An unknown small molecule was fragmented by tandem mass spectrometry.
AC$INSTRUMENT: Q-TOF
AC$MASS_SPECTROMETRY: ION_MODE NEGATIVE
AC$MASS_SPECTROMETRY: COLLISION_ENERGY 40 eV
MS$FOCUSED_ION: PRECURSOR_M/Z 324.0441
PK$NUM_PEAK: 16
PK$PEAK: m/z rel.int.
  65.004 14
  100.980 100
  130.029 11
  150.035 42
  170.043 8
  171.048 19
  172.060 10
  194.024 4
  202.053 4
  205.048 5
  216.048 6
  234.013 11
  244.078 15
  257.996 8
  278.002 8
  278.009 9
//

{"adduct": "[M-H]-", "neutral_mass": "325.0517", "precursor_ion": "C15H12ClFNO4-", "formula": "C15H13ClFNO4", "rdbe": "9", "smiles": "C(=O)(Nc1c(C(=O)OCC)ccc(F)c1C)c1ccoc1Cl", "name": "ethyl 2-(2-chlorofuran-3-amido)-4-fluoro-3-methylbenzoate"}
